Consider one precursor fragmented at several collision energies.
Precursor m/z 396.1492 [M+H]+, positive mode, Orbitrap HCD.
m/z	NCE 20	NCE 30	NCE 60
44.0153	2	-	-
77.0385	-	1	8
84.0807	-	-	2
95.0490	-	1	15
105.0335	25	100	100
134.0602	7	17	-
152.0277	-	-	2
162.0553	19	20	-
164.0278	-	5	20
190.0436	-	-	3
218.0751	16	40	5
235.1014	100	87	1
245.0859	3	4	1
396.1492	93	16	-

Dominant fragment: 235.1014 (C11H15N4S+) at low energy, 105.0335 (C7H5O+) at high energy.
Main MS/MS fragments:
235.1014 C11H15N4S+; 218.0751 C11H12N3S+; 164.0278 C7H6N3S+; 162.0553 C9H8NO2+; 134.0602 C8H8NO+; 105.0335 C7H5O+; 95.0490 C6H7O+
Based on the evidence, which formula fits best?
C20H21N5O2S
Please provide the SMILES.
O=C(CNC(=O)c1ccccc1)NC1CCN(c2nc3cccnc3s2)CC1
